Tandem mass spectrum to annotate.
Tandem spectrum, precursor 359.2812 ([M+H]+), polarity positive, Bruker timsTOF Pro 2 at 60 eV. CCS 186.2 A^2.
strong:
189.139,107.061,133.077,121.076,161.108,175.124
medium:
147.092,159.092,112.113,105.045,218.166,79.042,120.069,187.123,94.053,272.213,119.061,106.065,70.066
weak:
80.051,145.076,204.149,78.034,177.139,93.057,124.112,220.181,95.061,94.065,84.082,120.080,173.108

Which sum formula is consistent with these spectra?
C21H34N4O
Substructure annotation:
lactam, tertiary amine, aniline nitrogen, pyridine, piperidine
Putative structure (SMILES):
CC(C)N1CCCC(N(C)CCC2CCN(c3ccncc3)CC2)C1=O
